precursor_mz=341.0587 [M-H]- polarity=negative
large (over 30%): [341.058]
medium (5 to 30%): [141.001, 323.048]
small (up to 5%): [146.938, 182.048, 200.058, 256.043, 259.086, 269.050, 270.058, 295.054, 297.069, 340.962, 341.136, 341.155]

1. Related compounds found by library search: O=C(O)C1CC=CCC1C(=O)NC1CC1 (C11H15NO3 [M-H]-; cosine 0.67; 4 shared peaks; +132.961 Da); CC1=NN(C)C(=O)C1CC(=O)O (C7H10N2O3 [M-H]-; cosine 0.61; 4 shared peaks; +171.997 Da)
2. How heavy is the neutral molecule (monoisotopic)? 342.0674
3. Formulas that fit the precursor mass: C9H19Cl2F3N4S (+0.1 ppm), C18H7FN6O (-1.6 ppm), C20H16ClFS (+4.2 ppm), C17H14N2O4S (-4.2 ppm), C15H8F2N6O2 (-5.0 ppm); 58 CHNOPSFCl formulas within 5 ppm
4. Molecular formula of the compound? C17H14N2O4S
5. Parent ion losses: H2O (water) to 323.048
6. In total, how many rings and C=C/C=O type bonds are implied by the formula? 12
7. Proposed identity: oxamflatin
8. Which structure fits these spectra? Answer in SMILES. O=C(C=CC#Cc1cccc(NS(=O)(=O)c2ccccc2)c1)NO
9. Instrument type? Orbitrap ID-X
10. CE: NCE 20%
